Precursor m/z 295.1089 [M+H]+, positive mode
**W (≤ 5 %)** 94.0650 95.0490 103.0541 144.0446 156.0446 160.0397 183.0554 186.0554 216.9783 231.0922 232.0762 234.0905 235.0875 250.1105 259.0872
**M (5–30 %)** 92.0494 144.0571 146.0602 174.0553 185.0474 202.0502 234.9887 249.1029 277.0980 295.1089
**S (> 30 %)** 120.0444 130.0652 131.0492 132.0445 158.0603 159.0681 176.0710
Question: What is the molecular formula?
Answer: C17H14N2O3
Question: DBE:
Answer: 12
Question: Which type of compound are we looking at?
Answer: Benzopyrans / 1-benzopyrans
Question: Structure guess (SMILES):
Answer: O=C(Nc1ccccc1)C12CC1C(=NO)c1ccccc1O2
Question: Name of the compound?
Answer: PHCCC
Question: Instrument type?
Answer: Orbitrap ID-X
Question: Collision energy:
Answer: NCE 30%
